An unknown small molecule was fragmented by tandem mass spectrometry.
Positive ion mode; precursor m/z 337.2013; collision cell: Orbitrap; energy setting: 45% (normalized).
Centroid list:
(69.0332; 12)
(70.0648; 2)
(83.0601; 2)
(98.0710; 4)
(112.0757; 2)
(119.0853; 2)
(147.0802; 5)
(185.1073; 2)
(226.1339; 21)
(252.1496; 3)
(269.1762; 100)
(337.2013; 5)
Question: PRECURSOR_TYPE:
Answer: [M+H]+
Question: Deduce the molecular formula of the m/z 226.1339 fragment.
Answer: C14H16N3+
Question: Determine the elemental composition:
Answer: C20H24N4O
Question: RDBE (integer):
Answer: 11
Question: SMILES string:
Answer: Cc1ccc(-c2ccc(N3CCN(C(=O)C4CC4)CC3)nn2)c(C)c1
